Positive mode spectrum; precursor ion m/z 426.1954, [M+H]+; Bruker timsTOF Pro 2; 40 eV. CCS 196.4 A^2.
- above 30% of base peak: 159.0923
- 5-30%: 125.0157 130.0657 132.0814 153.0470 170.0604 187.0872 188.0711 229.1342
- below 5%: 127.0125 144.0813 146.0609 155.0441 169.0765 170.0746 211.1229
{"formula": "C24H28ClN3O2", "smiles": "CC(Cc1cccc(Cl)c1)NC(=O)C(Cc1c[nH]c2ccccc12)NC(=O)C(C)C"}
